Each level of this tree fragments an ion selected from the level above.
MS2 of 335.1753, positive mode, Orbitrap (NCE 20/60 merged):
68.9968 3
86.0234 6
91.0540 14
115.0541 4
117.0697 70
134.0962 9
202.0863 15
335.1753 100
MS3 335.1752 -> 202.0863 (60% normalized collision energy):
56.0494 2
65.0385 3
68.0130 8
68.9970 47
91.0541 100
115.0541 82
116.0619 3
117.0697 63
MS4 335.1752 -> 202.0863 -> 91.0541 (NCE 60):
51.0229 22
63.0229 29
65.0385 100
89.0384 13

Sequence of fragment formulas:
C21H23N2O2+ -(C9H11N)-> C12H12NO2+ -(C5H5NO2)-> C7H7+
Adduct	[M+H]+
Formula	C21H22N2O2
Smiles	c1ccc(CC2COC(CC3=NC(Cc4ccccc4)CO3)=N2)cc1
